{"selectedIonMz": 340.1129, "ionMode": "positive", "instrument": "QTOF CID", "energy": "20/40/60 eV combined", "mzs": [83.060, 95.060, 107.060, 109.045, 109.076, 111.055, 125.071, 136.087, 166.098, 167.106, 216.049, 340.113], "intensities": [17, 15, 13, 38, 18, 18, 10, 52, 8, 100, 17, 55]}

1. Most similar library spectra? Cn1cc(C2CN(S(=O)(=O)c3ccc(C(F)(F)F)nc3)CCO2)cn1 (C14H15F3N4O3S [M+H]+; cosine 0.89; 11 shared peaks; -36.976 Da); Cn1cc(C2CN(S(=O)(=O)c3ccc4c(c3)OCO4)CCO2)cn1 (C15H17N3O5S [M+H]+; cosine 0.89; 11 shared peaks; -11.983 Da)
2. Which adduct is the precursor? [M+H]+
3. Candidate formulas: C15H18FN3O3S (+1.0 ppm), C12H19F2N3O4S (-2.4 ppm), C11H22F4NO2PS (+3.3 ppm), C20H18ClNO2 (+8.9 ppm); 72 CHNOPSFCl formulas within 10 ppm
4. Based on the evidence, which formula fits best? C15H18FN3O3S
5. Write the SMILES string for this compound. Cc1c(F)cccc1S(=O)(=O)N1CCOC(c2cnn(C)c2)C1
